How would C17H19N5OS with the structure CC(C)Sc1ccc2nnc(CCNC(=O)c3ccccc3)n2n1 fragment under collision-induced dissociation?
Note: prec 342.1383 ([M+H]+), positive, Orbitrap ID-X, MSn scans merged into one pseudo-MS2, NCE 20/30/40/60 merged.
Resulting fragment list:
# large
51.0229 95.0490 105.0333 147.0663 221.0856 342.1382
# medium
54.0338 75.0261 77.0384 179.0385 250.1087 268.1193
